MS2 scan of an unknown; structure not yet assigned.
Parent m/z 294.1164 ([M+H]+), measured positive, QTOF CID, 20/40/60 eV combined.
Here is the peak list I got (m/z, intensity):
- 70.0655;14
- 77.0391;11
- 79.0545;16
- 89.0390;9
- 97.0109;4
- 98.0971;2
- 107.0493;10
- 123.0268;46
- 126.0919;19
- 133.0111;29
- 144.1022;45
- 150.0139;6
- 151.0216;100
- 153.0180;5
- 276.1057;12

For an [M+H]+ ion, the uncharged species has mass 294.1164 - 1.0073 = 293.1091 Da.
Against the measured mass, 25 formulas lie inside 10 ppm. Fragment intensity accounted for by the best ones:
C15H19NO3S +1.9 ppm, 98%
C9H20N5O2PS +5.4 ppm, 90%
C8H16FN7O2S +7.2 ppm, 86%
Fragment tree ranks C15H19NO3S first (+1.9 ppm, RDBE 7).
Reading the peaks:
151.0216 C8H7OS+, loss of C7H13NO2
144.1022 C7H14NO2+, loss of C8H6OS
133.0111 C8H5S+, loss of C7H15NO3
126.0919 C7H12NO+, loss of C8H8O2S
123.0268 C7H7S+, loss of C8H13NO3
Candidate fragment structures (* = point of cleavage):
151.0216 *C(=O)C1CC1c1ccsc1
144.1022 *N(CC(C)C(=O)O)C1CC1
123.0268 *C1CC1c1ccsc1
Spectrum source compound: CC(CN(C(=O)C1CC1c1ccsc1)C1CC1)C(=O)O, C15H19NO3S.
